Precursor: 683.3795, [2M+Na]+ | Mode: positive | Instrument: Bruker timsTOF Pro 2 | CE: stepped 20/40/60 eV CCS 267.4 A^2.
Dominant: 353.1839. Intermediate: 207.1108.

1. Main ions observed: 353.1839 C19H26N2NaO3+, 207.1108 C9H16N2NaO2+
2. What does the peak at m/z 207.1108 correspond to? C9H16N2NaO2+
3. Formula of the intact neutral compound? C19H26N2O3
4. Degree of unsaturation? 8
5. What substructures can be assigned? amide; benzene ring
6. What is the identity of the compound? N-(6,7-dimethyl-2,3-dihydro-1-benzofuran-3-yl)-1-acetamidocyclohexane-1-carboxamide
7. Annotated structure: CC(=O)NC1(C(=O)NC2COc3c2ccc(C)c3C)CCCCC1
